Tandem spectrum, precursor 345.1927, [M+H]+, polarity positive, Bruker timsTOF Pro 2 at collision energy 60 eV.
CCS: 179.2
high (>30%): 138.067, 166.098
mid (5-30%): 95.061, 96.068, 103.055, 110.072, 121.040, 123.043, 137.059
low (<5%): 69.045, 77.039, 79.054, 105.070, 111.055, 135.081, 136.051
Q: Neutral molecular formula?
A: C18H24N4O3
Q: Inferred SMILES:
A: c12c(cccc1OC)CC(NC(=O)Nc1c(C)nn(CC)c1C)CO2
